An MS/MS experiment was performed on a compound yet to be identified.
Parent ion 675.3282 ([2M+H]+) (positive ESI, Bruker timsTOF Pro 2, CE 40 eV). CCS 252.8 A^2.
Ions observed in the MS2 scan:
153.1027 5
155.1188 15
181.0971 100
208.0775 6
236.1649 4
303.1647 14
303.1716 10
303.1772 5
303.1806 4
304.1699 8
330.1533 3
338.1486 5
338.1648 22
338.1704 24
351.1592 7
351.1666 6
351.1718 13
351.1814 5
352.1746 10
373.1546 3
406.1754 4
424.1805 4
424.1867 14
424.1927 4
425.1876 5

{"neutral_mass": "337.1602", "fragments": "181.0971 C9H13N2O2+, 155.1188 C8H15N2O+, 153.1027 C8H13N2O+", "formula": "C17H21F2N3O2", "groups": "lactam; urea; benzene ring; piperidine", "smiles": "c1ccccc1C(NC(=O)N1CCCC2C(=O)N(C)CC21)C(F)F"}
